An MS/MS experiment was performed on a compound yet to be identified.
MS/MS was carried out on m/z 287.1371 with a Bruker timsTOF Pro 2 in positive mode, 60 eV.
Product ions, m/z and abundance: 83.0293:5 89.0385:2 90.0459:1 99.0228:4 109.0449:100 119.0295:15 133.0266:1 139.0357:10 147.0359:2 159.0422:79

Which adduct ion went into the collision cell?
[M+H]+
Which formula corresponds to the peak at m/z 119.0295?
C8H4F+
What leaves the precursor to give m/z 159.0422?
C6H12N2O
Molecular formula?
C14H17F3N2O
Rings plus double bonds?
6
What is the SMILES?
O=C(NCc1ccc(C(F)(F)F)cc1)NC1CCCC1
Can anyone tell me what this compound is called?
3-cyclopentyl-1-{[4-(trifluoromethyl)phenyl]methyl}urea
